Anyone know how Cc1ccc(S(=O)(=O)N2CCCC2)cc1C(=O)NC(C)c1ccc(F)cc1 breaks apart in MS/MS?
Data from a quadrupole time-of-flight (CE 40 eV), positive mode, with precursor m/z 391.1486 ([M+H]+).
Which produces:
70.0652|12% (C4H8N+); 77.0386|4% (C6H5+); 103.0545|27% (C8H7+); 106.0654|4% (C7H8N+); 117.0338|5% (C8H5O+); 123.0609|100% (C8H8F+); 134.0604|17% (C8H8NO+); 150.0555|3%
198.0223|5% (C8H8NO3S+); 269.0956|3% (C12H17N2O3S+)
Collision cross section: 197.7
